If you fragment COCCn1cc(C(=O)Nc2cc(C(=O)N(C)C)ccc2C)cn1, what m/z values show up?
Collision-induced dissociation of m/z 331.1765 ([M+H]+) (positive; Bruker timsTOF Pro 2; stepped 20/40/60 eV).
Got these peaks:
# ProductMz, height %, label
286.120, 100, C15H16N3O3+
153.067, 30, C7H9N2O2+
331.177, 15, C17H23N4O3+
95.025, 10, C4H3N2O+
